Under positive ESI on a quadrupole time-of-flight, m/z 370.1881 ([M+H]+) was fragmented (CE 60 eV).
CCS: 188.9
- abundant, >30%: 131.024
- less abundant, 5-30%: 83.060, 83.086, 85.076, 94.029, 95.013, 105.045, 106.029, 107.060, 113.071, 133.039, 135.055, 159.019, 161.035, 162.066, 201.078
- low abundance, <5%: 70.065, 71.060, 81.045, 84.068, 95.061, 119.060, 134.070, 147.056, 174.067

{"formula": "C19H23N5O3", "smiles": "c1(-c2nc(C#N)c(N3CCN(C(=O)NC4CCCC4C)CC3)o2)ccco1"}
